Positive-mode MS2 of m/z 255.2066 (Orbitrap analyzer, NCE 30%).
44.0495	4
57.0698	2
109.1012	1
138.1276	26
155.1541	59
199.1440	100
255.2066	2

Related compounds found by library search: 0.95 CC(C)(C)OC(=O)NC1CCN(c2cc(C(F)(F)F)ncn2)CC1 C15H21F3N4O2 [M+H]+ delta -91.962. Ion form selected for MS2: [M+H]+. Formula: C14H26N2O2. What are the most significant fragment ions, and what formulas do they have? 199.1440 C10H19N2O2+, 155.1541 C9H19N2+, 138.1276 C9H16N+. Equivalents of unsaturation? 3. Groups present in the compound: secondary amine, carbamate, piperidine. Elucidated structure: CC(C)(C)OC(=O)NC1CCCC12CCNCC2.
